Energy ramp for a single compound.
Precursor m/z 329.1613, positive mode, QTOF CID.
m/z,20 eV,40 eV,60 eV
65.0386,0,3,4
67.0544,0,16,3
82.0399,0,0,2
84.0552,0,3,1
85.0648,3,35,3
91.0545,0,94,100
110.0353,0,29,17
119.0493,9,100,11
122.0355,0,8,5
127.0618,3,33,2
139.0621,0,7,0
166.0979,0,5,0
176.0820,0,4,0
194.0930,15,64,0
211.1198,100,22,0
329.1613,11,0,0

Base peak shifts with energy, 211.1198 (C9H15N4O2+) first, then 91.0545 (C7H7+) at the top of the ramp.
Q: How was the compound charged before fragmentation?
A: [M+H]+
Q: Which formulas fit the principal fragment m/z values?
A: 211.1198 C9H15N4O2+; 194.0930 C9H12N3O2+; 127.0618 C4H7N4O+; 119.0493 C8H7O+; 110.0353 C4H4N3O+; 91.0545 C7H7+; 85.0648 C5H9O+; 67.0544 C5H7+
Q: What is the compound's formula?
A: C17H20N4O3
Q: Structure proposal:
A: O=C(Nc1cnn(CC2CCCO2)c1)NC1COc2ccccc21
